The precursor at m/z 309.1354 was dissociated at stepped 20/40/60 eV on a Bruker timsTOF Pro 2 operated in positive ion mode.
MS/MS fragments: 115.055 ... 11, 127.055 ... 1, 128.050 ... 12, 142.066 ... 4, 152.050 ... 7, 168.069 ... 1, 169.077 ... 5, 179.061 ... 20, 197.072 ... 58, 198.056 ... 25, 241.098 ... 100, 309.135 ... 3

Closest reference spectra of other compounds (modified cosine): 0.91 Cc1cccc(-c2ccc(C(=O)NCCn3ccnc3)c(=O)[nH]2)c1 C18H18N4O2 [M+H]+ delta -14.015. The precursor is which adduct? [M+H]+. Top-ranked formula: C17H16N4O2. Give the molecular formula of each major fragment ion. 241.098 C14H13N2O2+; 198.056 C12H8NO2+; 197.072 C12H9N2O+; 179.061 C12H7N2+; 169.077 C11H9N2+; 152.050 C11H6N+; 142.066 C10H8N+. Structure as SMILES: O=C(NCCn1ccnc1)c1ccc(-c2ccccc2)[nH]c1=O. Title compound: N-[2-(1H-imidazol-1-yl)ethyl]-2-oxo-6-phenyl-1,2-dihydropyridine-3-carboxamide.
